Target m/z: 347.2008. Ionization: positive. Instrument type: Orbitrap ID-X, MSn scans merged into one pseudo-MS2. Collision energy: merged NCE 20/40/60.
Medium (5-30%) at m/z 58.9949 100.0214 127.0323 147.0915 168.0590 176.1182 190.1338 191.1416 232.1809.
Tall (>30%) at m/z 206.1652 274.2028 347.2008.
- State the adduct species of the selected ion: [M+H]+
- Candidate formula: C17H26N6S
- Assign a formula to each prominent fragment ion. 232.1809 C14H22N3+, 206.1652 C12H20N3+, 191.1416 C11H17N3+, 190.1338 C11H16N3+, 176.1182 C10H14N3+, 168.0590 C7H10N3S+, 147.0915 C9H11N2+, 127.0323 C5H7N2S+
- Sum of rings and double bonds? 8
- Name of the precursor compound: 2-tert-butyl-4,5-dimethyl-6-[4-(3-methyl-1,2,4-thiadiazol-5-yl)piperazin-1-yl]pyrimidine
- Suggested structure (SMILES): Cc1nsc(N2CCN(c3nc(C(C)(C)C)nc(C)c3C)CC2)n1
